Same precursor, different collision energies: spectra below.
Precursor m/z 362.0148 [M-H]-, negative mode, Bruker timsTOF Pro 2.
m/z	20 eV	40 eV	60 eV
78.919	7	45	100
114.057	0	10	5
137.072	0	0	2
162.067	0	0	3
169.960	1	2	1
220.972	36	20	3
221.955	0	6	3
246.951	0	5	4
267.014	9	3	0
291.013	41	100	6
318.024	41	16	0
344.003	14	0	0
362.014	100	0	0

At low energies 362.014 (C15H13BrN3O3-) dominates the spectrum; 78.919 (Br-) does so at high energies.
fragments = 344.003 C15H11BrN3O2-; 318.024 C14H13BrN3O-; 291.013 C13H12BrN2O-; 220.972 C9H6BrN2-; 78.919 Br-
formula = C15H14BrN3O3
smiles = C(=O)(c1cnn(-c2cccc(Br)c2)c1)N1CCCC1C(=O)O
